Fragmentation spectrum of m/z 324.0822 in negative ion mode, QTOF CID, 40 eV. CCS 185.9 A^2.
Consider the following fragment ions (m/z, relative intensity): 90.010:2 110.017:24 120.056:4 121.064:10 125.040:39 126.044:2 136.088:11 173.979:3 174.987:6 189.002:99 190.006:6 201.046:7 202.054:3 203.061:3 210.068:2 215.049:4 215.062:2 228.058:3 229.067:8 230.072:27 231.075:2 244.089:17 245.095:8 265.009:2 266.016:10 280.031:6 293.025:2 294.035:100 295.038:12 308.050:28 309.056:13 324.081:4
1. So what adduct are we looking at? [M-H]-
2. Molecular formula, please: C14H16FN3O3S
3. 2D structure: COc1cc(S(=O)(=O)Nc2ccc(N(C)C)nc2)ccc1F
